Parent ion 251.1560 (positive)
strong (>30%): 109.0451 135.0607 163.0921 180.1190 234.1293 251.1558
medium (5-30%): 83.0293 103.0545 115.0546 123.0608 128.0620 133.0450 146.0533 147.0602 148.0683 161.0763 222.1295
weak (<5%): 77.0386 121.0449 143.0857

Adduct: [M+H]+
Formula: C14H19FN2O
Fragments: 234.1293 C14H17FNO+; 180.1190 C11H15FN+; 163.0921 C11H12F+; 135.0607 C9H8F+; 133.0450 C9H6F+; 123.0608 C8H8F+; 115.0546 C9H7+; 109.0451 C7H6F+
Neutral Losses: H3N (ammonia) to 234.1293
Diagnostic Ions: 109.0451 = fluorobenzyl
Smiles: c1cccc(F)c1C1CC(C)CN1C(=O)CCN
Instrument: Bruker timsTOF Pro 2
Collision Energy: 20/40/60 eV combined
Ccs: 156.9
